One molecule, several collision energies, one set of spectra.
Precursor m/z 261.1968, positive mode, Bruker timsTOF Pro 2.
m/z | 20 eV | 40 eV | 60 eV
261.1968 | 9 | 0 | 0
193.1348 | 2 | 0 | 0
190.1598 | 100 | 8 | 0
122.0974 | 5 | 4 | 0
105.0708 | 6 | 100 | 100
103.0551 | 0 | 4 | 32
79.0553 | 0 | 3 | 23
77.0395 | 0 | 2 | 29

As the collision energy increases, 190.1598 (C13H20N+) gives way to 105.0708 (C8H9+) as the dominant ion.
Question: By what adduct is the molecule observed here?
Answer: [M+H]+
Question: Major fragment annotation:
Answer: 190.1598 C13H20N+, 105.0708 C8H9+, 103.0551 C8H7+, 79.0553 C6H7+, 77.0395 C6H5+
Question: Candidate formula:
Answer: C16H24N2O
Question: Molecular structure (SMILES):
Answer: CC(N)C(=O)N(CCc1ccccc1)C1CCCC1
